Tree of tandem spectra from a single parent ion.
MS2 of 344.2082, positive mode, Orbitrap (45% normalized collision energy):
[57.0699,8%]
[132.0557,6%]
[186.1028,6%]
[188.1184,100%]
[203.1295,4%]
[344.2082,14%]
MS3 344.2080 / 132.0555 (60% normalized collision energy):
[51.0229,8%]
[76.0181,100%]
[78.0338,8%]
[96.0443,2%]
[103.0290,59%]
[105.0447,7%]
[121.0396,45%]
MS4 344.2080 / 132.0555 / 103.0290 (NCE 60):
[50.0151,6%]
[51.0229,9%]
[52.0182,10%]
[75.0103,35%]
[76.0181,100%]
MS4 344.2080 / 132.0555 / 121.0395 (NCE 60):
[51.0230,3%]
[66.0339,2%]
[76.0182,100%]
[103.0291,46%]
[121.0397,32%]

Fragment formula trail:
C18H26N5O2+, minus C11H20N2O2 gives C7H6N3+, minus CH3N gives C6H3N2+
ADDUCT: [M+H]+
FORMULA: C18H25N5O2
SMILES: CC(C)(C)C(=O)NCc1nc(-c2ccc(N3CCCCC3)nc2)no1
